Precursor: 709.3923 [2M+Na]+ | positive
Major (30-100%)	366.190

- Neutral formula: C18H25N5O2
- Which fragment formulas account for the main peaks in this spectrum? 366.190 C18H25N5NaO2+
- Anyone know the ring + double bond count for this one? 9
- MS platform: Bruker timsTOF Pro 2
- Energy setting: stepped 20/40/60 eV
- Collision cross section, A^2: 257.6
